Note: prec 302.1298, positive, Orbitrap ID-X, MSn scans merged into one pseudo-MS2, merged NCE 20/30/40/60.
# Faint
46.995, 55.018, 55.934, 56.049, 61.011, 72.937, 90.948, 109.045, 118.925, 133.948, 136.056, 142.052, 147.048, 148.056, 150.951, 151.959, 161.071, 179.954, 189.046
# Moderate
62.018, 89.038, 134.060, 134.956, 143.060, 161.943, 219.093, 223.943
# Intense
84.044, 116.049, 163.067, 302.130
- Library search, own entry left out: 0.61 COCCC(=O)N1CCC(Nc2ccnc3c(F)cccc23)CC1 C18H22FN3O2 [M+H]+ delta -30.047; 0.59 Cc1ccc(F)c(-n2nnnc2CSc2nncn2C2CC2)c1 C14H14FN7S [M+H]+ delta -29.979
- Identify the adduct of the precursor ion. [M+H]+
- Formulas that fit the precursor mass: C16H16FN3O2 (-0.4 ppm), C17H20NO2P (-2.1 ppm), C19H15N3O (+3.4 ppm), C13H17F2N3O3 (-4.2 ppm), C9H13F2N9O (+4.7 ppm); 18 CHNOPSFCl formulas within 5 ppm
- State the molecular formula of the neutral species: C16H16FN3O2
- Propose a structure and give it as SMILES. CC(C(=O)Nc1cnc2c(F)cccc2c1)C1CCC(=O)N1
